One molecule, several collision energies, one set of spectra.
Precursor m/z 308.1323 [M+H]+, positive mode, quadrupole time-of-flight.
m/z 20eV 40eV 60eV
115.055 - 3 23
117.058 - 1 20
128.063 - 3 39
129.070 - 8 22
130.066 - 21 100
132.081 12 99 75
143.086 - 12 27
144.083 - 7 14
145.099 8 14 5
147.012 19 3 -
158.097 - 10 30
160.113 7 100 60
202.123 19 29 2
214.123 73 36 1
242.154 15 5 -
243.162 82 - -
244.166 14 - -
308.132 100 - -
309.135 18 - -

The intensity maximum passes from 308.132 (C16H22NO3S+) at low energy to 130.066 (C9H8N+) at high energy.
{"fragments": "243.162 C16H21NO+; 242.154 C16H20NO+; 214.123 C14H16NO+; 202.123 C13H16NO+; 160.113 C11H14N+; 158.097 C11H12N+; 147.012 C5H7O3S+; 143.086 C11H11+", "formula": "C16H21NO3S", "smiles": "CCC1Cc2ccccc2CN1C(=O)CC1CS(=O)(=O)C1"}
